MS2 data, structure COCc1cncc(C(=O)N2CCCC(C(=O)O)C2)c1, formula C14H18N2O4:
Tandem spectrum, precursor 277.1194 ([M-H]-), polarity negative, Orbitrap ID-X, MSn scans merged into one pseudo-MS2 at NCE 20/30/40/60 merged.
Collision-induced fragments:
m/z (Th), Rel. Int.
233.129, 1.00
277.119, 0.52
107.038, 0.49
94.030, 0.47
63.024, 0.38
122.061, 0.23
90.035, 0.22
122.025, 0.10
165.067, 0.05
41.998, 0.05
92.051, 0.04
50.004, 0.02
